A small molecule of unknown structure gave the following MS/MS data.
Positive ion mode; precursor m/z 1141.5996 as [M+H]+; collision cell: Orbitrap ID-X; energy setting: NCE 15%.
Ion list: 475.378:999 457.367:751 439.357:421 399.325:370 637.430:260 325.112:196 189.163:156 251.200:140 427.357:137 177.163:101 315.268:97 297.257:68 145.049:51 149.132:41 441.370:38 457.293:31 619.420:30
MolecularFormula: C54H92O25
Classify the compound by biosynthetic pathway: Terpenoids / Triterpenoids
SMILES: CC(COC1OC(CO)C(O)C(O)C1O)C1CCC2(CCC3(C)C(CCC4C5(C)CCC(OC6OC(CO)C(O)C(O)C6OC6OC(CO)C(O)C(O)C6O)C(C)(COC6OC(CO)C(O)C(O)C6O)C5CCC43C)C2O)CO1
Compound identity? Hosenkoside K
Known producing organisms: Impatiens balsamina
